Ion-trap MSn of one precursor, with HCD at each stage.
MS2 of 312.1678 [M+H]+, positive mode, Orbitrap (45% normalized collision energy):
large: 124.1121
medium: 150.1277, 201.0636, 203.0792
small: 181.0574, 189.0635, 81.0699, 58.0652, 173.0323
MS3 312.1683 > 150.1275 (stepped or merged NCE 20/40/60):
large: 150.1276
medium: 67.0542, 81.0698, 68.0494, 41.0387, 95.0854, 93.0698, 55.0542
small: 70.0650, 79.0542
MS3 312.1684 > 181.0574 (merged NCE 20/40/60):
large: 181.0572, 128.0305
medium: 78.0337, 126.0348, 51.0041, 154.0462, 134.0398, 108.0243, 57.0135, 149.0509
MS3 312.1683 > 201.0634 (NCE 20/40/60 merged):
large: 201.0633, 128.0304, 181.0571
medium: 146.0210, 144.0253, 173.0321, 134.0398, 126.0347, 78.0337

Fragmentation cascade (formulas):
C16H21F3N3+ -(C6H5F3N2)-> C10H16N+
C16H21F3N3+ -(C7H14FN)-> C9H7F2N2+
C16H21F3N3+ -(C7H13N)-> C9H8F3N2+
Which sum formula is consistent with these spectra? C16H20F3N3. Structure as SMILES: FC(F)(F)c1cccnc1N1CC(N2CC3CCCC3C2)C1. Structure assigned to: 2-(3-{octahydrocyclopenta[c]pyrrol-2-yl}azetidin-1-yl)-3-(trifluoromethyl)pyridine.
